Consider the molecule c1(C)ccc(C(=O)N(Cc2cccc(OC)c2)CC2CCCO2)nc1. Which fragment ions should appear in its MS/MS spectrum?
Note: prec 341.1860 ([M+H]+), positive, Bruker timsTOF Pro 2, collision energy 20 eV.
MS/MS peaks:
341.186   676 = C20H25N2O3+; 219.113   207 = C12H15N2O2+; 201.103   59 = C12H13N2O+
149.072   27 = C8H9N2O+; 121.066   999 = C8H9O+; 91.055   20 = C7H7+
Collision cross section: 184.1
